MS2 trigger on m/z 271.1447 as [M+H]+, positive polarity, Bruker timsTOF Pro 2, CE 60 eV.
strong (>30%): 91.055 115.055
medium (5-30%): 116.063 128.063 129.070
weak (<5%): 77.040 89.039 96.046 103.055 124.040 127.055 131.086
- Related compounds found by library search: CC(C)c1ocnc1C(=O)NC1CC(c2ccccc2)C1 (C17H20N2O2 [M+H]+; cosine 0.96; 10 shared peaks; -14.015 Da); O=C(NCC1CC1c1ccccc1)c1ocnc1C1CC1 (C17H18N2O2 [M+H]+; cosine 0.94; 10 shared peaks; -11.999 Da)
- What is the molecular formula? C16H18N2O2
- For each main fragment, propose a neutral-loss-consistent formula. 129.070 C10H9+, 128.063 C10H8+, 127.055 C10H7+, 116.063 C9H8+, 115.055 C9H7+, 103.055 C8H7+, 96.046 C5H6NO+, 91.055 C7H7+
- Assigned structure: CCc1nc(C(=O)NC2CC(c3ccccc3)C2)co1
